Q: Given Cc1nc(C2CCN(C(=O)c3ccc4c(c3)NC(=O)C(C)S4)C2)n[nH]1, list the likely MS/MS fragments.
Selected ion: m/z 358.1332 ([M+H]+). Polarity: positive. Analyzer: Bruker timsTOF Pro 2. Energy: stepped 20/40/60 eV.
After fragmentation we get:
strong (>30%): 122.0062 [C6H4NS+] 206.0275 [C10H8NO2S+] 358.1338 [C17H20N5O2S+]
medium (5-30%): 117.0575 [C8H7N+] 178.0325 [C9H8NOS+] 208.0249
weak (<5%): 135.0236 150.0375 [C8H8NS+]
